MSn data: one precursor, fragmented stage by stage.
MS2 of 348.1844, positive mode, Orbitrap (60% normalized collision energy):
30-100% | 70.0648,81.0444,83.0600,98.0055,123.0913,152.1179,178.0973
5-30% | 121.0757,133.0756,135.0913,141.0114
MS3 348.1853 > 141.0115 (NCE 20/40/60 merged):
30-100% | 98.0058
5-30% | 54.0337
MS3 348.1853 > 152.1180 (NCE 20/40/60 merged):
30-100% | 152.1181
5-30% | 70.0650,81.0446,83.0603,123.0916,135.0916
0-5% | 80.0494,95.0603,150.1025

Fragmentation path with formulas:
C17H26N5OS+ -(C12H21N3)-> C5H5N2OS+
C17H26N5OS+ -(C9H12N2OS)-> C8H14N3+
adduct	[M+H]+
formula	C17H25N5OS
smiles	CC(C)(C)n1cncc1C1CCCN(C(=O)NCc2nccs2)C1
